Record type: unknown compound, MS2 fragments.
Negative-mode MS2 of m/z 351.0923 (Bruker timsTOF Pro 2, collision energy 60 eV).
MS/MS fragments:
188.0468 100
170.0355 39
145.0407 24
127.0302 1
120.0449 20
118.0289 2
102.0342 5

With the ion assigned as [M-H]-, the free molecule has mass 351.0923 + 1.0073 = 352.0996.
Mass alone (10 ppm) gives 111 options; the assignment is C18H16N4O2S, error +0.5 ppm, RDBE 13.
Fragment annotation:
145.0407 C8H5N2O-, loss of C10H10N2OS
120.0449 C7H6NO-, loss of C11H9N3OS
102.0342 C7H4N-, loss of C11H11N3O2S
Putative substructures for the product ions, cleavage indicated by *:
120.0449 *c1ccc(C(N)=O)cc1
Hence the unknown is Cc1ccc(-c2nnc(NC(=O)c3ccc(C(N)=O)cc3)s2)c(C)c1, corresponding to C18H16N4O2S.
